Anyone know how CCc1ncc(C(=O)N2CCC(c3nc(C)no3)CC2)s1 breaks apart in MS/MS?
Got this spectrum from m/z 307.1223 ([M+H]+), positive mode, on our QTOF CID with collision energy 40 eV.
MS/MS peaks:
m/z,intensity
82.065,0.025
83.024,0.186
112.022,1.000
114.017,0.057
140.017,0.916
142.013,0.047
169.044,0.041
223.090,0.027
250.100,0.039
266.096,0.031
